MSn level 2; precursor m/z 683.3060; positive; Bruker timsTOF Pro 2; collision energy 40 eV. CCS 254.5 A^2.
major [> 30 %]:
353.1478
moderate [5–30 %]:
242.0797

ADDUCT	[2M+Na]+
FORMULA	C18H22N2O4
GROUPS	carboxylic acid; amide; lactam; benzene ring; piperidine
SMILES	O=C1Nc2ccccc2CC1CCC(=O)N1CCCCC1C(=O)O
